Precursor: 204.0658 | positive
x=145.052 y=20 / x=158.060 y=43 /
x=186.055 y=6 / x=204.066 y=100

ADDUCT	[M+H]+
NEUTRAL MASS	203.0582
CANDIDATE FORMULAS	C11H9NO3 (+1.4 ppm), C9H11F2NS (+2.4 ppm), C6H12F3NOS (-3.2 ppm), C8H10FNO4 (-4.2 ppm)
FORMULA	C11H9NO3
FRAGMENTS	186.055 C11H8NO2+, 158.060 C10H8NO+, 145.052 C9H7NO+
SMILES	O=C(O)COc1cccc2cccnc12
INSTRUMENT	Orbitrap ID-X
COLLISION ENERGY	20% (normalized)
